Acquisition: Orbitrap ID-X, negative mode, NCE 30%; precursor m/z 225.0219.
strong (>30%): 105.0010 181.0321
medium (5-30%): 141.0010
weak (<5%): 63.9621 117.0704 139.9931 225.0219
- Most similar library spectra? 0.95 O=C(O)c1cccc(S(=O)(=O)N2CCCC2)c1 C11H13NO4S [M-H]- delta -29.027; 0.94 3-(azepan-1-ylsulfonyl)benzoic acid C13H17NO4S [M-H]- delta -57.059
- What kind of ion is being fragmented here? [M-H]-
- Possible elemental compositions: C13H7ClN2 (-2.7 ppm), C10H10O4S (-3.6 ppm), C8H4F2N4O2 (-4.7 ppm); 8 CHNOPSFCl formulas within 5 ppm
- Elemental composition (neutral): C10H10O4S
- Main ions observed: 181.0321 C9H9O2S-; 141.0010 C6H5O2S-; 105.0010 C3H5O2S-
- Substructure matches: carboxylic acid, sulfone, benzene ring
- Structure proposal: O=C(O)c1ccc(S(=O)(=O)C2CC2)cc1
